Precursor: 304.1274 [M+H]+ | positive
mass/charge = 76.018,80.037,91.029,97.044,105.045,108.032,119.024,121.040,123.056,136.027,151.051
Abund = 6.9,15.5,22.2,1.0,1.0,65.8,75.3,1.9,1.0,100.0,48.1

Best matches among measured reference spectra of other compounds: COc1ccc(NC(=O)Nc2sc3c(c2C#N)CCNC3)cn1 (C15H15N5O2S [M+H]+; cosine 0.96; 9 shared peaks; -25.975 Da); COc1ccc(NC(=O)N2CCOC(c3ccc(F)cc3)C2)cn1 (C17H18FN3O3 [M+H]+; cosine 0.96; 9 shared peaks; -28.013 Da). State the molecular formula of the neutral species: C13H16F3N3O2. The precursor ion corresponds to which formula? C13H17F3N3O2+. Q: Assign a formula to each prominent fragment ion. 151.051 C7H7N2O2+; 136.027 C6H4N2O2+; 119.024 C6H3N2O+; 108.032 C5H4N2O+; 91.029 C5H3N2+; 80.037 C4H4N2+; 76.018 C5H2N+. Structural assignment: COc1ccc(NC(=O)N2CCCC(C(F)(F)F)C2)cn1. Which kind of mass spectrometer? Bruker timsTOF Pro 2. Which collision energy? 60 eV. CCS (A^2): 165.4.
